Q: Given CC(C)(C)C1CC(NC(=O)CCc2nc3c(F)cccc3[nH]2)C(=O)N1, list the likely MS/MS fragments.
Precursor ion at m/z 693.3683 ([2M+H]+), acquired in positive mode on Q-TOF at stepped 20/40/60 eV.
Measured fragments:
Mass;norm. int.;Ion
191.0618;17;C10H8FN2O+
347.1883;100;C18H24FN4O2+
CCS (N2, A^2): 261.9
